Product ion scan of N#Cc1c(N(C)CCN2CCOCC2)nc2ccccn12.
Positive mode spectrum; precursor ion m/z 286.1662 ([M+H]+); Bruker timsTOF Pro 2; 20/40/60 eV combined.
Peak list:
mass/charge;Relative
114.0922;39
156.0567;4
157.0642;12
158.0687;10
183.0677;5
184.0753;15
199.0989;100
286.1668;36
CCS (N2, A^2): 166.0
